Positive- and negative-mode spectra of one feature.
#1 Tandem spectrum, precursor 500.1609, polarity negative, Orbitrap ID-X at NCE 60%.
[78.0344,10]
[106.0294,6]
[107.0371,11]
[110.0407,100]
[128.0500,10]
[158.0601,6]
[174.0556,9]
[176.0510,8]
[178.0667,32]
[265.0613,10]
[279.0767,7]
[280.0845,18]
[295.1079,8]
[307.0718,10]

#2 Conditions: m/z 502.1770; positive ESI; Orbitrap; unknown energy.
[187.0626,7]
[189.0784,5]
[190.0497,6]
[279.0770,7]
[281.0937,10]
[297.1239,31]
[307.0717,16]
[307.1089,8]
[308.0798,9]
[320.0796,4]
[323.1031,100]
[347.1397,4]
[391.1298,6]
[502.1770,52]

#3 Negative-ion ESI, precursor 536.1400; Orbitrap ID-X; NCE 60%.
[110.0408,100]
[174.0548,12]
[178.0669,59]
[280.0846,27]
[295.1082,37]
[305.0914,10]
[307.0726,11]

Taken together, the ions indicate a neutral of 501.1682 from 500.1609 as [M-H]-, 501.1697 from 502.1770 as [M+H]+, 501.1706 from 536.1400 as [M+Cl]-.
Q: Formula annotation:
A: C28H24FN3O5
Q: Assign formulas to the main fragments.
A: from the [M-H]- precursor, 307.0718 C17H11N2O4-; 280.0845 C16H12N2O3-; 110.0407 C6H5FN-; 107.0371 C6H5NO-; 78.0344 C5H4N-
Q: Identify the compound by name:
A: Cabozantinib
Q: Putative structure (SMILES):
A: COc1cc2nccc(Oc3ccc(NC(=O)C4(C(=O)Nc5ccc(F)cc5)CC4)cc3)c2cc1OC
